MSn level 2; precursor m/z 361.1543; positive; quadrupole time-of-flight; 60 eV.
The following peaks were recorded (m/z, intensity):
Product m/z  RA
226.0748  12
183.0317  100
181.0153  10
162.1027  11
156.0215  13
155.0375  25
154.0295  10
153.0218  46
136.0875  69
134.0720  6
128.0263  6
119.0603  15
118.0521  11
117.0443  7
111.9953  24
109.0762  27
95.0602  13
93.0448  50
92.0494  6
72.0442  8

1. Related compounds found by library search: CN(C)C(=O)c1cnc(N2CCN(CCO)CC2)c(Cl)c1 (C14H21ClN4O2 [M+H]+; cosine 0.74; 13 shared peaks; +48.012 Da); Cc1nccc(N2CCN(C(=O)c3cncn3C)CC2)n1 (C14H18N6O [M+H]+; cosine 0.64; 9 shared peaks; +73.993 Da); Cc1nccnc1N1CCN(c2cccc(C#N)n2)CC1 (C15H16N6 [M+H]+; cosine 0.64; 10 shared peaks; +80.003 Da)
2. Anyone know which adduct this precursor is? [M+H]+
3. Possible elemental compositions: C12H18F2N8O3 (+0.1 ppm), C22H20N2O3 (-1.0 ppm), C17H21ClN6O (+1.4 ppm), C15H25N2O6P (+5.6 ppm), C14H24F4N2O2S (-6.8 ppm); 87 CHNOPSFCl formulas within 10 ppm
4. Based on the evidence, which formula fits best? C17H21ClN6O
5. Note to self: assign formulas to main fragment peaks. 183.0317 C8H8ClN2O+; 155.0375 C7H8ClN2+; 153.0218 C7H6ClN2+; 136.0875 C7H10N3+; 119.0603 C7H7N2+; 111.9953 C5H3ClN+; 95.0602 C5H7N2+; 93.0448 C5H5N2+
6. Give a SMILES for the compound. Cc1nccnc1N1CCN(c2ncc(C(=O)N(C)C)cc2Cl)CC1
7. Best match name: 5-chloro-N,N-dimethyl-6-[4-(3-methylpyrazin-2-yl)piperazin-1-yl]pyridine-3-carboxamide
